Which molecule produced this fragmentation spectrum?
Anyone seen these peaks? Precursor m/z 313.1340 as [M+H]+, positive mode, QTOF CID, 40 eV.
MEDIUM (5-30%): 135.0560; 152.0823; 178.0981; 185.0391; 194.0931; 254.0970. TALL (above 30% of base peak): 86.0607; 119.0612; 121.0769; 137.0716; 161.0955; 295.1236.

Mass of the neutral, [M+H]+ basis: 313.1340 - 1.0073 = 312.1267 Da
The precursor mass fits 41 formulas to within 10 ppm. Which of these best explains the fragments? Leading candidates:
C11H14F2N8O +2.8 ppm, 100%
C13H20N4O3S +3.6 ppm, 100%
C15H18F2N2O3 -5.8 ppm, 96%
C15H21ClN2O3 +8.5 ppm, 96%
C14H21N2O4P +9.1 ppm, 96%
Equally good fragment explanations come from C13H20N4O3S and C11H14F2N8O. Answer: C13H20N4O3S, with +3.6 ppm error and RDBE 6.
Observed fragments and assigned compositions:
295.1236 C13H19N4O2S+, loss of water (H2O)
254.0970 C11H16N3O2S+, loss of C2H5NO
185.0391 C7H9N2O2S+, loss of C6H12N2O
178.0981 C9H12N3O+, loss of C4H9NO2S
121.0769 C7H9N2+, loss of C6H12N2O3S
119.0612 C7H7N2+, loss of C6H14N2O3S
86.0607 C4H8NO+, loss of C9H13N3O2S
Substructures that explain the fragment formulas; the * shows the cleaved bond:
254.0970 *CCNc1ccc(S(=O)(=O)N2CCCC2)cn1
185.0391 *CCNc1ccc(S(*)(=O)=O)cn1
178.0981 *c1ccc(NCCNC(C)=O)nc1
121.0769 *CCNc1ccc(*)cn1
Identified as CC(=O)NCCNc1ccc(S(=O)(=O)N2CCCC2)cn1 (molecular formula C13H20N4O3S).
